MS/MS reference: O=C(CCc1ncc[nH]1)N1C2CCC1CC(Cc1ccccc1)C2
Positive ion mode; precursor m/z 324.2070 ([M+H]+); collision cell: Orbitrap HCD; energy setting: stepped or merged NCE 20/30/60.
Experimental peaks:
strong (>30%): 81.0446 123.0552 202.1590 324.2068
medium (5-30%): 81.0697 91.0541 95.0603 117.0698
